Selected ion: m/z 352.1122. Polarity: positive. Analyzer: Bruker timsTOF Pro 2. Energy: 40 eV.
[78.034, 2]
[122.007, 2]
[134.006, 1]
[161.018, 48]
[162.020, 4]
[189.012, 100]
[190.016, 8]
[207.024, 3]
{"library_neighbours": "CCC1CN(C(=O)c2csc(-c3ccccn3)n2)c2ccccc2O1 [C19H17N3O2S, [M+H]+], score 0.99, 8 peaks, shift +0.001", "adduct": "[M+H]+", "candidate_formulas": "C19H17N3O2S (+2.2 ppm), C9H18FN9OS2 (-3.0 ppm), C24H17NS (-9.2 ppm), C18H16F3NO3 (-9.4 ppm); 94 CHNOPSFCl formulas within 10 ppm", "formula": "C19H17N3O2S", "precursor_ion": "C19H18N3O2S+", "fragments": "189.012 C9H5N2OS+, 161.018 C8H5N2S+", "name": "2,6-dimethyl-4-[2-(pyridin-2-yl)-1,3-thiazole-4-carbonyl]-3,4-dihydro-2H-1,4-benzoxazine", "smiles": "Cc1ccc2c(c1)N(C(=O)c1csc(-c3ccccn3)n1)CC(C)O2"}
